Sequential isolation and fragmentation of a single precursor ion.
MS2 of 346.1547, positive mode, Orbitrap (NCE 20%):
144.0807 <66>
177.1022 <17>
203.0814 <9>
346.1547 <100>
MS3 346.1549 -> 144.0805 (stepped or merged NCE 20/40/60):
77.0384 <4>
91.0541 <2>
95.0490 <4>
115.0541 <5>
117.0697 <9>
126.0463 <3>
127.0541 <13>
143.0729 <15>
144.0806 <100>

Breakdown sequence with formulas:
C21H20N3O2+ -(C11H10N2O2)-> C10H10N+
1. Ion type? [M+H]+
2. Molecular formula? C21H19N3O2
3. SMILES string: CC(=O)N1CCc2cc(NC(=O)Nc3cccc4ccccc34)ccc21
